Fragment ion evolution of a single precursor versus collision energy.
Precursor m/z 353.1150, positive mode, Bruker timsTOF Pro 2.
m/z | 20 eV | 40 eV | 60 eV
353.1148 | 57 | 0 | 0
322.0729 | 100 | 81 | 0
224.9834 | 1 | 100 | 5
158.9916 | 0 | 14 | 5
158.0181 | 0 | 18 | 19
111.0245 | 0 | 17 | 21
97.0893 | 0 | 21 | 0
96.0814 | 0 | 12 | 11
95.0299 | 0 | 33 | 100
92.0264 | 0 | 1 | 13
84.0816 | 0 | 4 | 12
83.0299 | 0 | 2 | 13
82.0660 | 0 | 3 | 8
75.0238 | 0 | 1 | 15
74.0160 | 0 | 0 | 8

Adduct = [M+H]+
Formula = C14H19F3N2O3S
Smiles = CNCC1CCN(S(=O)(=O)c2ccccc2OC(F)(F)F)CC1
